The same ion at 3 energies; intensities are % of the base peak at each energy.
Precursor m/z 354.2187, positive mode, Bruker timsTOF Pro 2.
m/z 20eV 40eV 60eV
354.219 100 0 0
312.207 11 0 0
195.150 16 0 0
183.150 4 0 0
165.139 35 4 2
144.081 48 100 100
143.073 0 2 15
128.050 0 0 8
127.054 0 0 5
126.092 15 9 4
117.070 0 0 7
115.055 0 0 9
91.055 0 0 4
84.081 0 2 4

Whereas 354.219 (C21H28N3O2+) is the most intense fragment under gentle conditions, 144.081 (C10H10N+) prevails under harsh ones.
1. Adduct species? [M+H]+
2. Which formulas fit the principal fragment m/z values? 312.207 C19H26N3O+, 195.150 C11H19N2O+, 165.139 C10H17N2+, 144.081 C10H10N+, 143.073 C10H9N+, 126.092 C7H12NO+
3. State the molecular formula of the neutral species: C21H27N3O2
4. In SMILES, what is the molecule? CC(=O)N(CC1CCCN1C(=O)Cn1c(C)cc2ccccc21)C1CC1
